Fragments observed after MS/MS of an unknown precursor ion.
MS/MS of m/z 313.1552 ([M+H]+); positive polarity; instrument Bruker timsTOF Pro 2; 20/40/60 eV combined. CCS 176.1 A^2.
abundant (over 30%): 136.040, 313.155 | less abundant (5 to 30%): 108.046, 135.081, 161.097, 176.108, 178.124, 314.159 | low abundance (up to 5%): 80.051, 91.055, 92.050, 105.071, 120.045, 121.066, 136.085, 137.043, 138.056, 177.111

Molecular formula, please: C18H20N2O3
Groups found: amide, methoxy, benzene ring, pyridine
Inferred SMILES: COc1ccc2c(c1)CCCN(C(=O)c1c[nH]c(=O)cc1C)C2
